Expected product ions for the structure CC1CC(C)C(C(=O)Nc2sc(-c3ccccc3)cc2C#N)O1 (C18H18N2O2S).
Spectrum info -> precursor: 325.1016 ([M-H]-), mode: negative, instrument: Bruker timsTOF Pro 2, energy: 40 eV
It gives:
30-100%: 165.046,198.026 [C11H6N2S-],325.102 [C18H17N2O2S-]. 5-30%: 172.023 [C10H6NS-].
CCS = 180.7
